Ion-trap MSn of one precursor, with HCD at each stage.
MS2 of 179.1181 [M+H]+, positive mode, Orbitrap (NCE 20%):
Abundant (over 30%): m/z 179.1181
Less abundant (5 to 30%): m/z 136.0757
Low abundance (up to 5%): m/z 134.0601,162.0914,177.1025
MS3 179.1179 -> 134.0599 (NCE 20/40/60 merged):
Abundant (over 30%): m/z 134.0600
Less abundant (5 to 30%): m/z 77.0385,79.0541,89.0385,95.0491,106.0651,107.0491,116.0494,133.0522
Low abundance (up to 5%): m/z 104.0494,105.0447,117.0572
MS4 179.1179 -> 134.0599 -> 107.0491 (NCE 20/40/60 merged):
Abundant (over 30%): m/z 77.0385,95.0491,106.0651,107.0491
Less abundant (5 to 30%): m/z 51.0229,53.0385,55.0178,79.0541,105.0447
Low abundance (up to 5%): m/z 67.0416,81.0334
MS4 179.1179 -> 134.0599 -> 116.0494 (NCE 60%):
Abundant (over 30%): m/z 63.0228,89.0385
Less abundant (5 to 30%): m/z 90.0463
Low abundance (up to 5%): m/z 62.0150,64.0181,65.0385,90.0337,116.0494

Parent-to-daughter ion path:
C10H15N2O+ -(C2H7N)-> C8H8NO+ -(CHN)-> C7H7O+
C10H15N2O+ -(C2H7N)-> C8H8NO+ -(H2O)-> C8H6N+
What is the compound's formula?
C10H14N2O
Can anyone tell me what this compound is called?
1-(4-Hydroxyphenyl)piperazine
SMILES:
c1(O)ccc(N2CCNCC2)cc1
